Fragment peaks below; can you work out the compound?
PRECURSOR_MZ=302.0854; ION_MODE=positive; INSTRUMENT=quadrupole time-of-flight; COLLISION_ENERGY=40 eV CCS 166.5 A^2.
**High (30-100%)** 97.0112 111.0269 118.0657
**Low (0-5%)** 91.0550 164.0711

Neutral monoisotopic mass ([M+H]+): 302.0854 - 1.0073 = 301.0781 Da
formula_candidates=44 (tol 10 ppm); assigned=C16H15NO3S; error=+2.9 ppm; rdbe=10
Peak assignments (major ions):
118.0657 C8H8N+, loss of C8H8O3S
111.0269 C6H7S+, loss of C10H9NO3
97.0112 C5H5S+, loss of C11H11NO3
91.0550 C7H7+, loss of C9H9NO3S; benzyl/tropylium
Formula C16H15NO3S - structure O=C(O)C1CN(C(=O)CCc2ccsc2)c2ccccc21.
